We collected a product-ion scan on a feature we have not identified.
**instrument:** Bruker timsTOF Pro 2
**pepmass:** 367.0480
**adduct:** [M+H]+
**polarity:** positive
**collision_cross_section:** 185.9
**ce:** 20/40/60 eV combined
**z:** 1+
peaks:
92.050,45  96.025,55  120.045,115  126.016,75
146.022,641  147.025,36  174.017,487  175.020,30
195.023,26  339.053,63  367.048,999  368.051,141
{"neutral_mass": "366.0398", "fragments": "339.053 C14H10F3N4OS+; 174.017 C7H3F3NO+; 146.022 C6H3F3N+", "neutral_losses": "CO (carbon monoxide) to 339.053", "formula": "C15H9F3N4O2S", "rdbe": "12", "groups": "amide, pyridine, furan, trifluoromethyl", "smiles": "O=C(Nc1nnc(C=Cc2ccco2)s1)c1ccc(C(F)(F)F)nc1"}
